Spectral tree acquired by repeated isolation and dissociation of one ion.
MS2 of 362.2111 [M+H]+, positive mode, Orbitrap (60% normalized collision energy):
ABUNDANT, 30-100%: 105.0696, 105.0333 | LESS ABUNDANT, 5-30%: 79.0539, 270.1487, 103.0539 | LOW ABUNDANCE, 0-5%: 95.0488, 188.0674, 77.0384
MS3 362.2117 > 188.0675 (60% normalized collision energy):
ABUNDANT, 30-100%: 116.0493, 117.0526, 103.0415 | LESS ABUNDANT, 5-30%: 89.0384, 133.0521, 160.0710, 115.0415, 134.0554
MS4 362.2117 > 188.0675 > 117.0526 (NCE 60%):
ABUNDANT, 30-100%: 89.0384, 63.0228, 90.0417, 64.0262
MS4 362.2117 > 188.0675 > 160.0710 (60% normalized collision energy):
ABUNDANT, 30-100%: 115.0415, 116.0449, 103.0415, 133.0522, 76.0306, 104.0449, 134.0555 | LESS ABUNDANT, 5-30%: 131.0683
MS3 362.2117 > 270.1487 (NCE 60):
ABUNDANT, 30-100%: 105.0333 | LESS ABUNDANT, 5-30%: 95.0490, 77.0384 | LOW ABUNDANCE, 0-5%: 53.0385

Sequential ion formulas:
C24H28NO2+ -(C7H8)-> C17H20NO2+
{"formula": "C24H27NO2", "smiles": "O=C(OC1C2CCC1C1CN(CCc3ccccc3)CC12)c1ccccc1"}
